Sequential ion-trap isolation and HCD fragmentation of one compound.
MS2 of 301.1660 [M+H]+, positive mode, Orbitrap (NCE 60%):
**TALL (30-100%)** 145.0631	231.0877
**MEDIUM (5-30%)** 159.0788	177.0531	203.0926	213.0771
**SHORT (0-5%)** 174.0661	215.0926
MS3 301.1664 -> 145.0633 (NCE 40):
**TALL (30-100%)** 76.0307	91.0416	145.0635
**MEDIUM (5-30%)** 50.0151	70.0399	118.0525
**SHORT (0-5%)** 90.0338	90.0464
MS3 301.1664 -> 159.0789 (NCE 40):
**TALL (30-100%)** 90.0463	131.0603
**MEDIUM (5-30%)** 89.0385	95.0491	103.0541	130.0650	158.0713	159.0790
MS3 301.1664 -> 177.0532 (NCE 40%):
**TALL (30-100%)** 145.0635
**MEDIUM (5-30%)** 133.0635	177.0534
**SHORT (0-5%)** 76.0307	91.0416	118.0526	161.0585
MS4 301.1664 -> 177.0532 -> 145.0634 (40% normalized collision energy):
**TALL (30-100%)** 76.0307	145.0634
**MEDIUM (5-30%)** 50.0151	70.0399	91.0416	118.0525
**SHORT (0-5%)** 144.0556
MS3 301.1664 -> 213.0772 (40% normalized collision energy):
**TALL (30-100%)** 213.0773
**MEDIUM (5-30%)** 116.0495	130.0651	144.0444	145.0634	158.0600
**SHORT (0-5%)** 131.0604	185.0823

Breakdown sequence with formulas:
C16H21N4O2+ -(C8H14NO2)-> C8H7N3+
C16H21N4O2+ -(C5H12O)-> C11H9N4O+
Elemental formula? C16H20N4O2
Give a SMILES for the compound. CCC1(C)COCCN1C(=O)c1ccc(-n2cnnc2)cc1
